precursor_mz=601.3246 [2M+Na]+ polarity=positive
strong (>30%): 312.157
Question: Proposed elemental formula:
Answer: C17H23NO3
Question: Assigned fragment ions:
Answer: 312.157 C17H23NNaO3+
Question: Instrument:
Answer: Bruker timsTOF Pro 2
Question: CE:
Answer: 20 eV
Question: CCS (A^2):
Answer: 242.1
